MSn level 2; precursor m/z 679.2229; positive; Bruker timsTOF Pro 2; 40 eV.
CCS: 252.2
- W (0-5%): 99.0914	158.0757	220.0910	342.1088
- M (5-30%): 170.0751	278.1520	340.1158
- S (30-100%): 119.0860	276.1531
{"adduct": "[2M+H]+", "neutral_mass": "339.1075", "formula": "C15H21N3O2S2", "smiles": "Cc1cccc(C)c1CS(=O)(=O)c1nnc(NCC(C)C)s1"}
